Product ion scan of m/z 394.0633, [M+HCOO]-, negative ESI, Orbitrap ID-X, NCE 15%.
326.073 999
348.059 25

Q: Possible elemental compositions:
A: C16H16ClN3O2S (-0.2 ppm), C12H15NO11 (+1.7 ppm), C10H16F4N3O2PS (+4.0 ppm), C9H13ClFN9OS (+4.2 ppm); 53 CHNOPSFCl formulas within 5 ppm
Q: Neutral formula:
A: C16H16ClN3O2S
Q: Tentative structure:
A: O=C(Cc1csc(NC(=O)C2CC2)n1)NCc1ccc(Cl)cc1
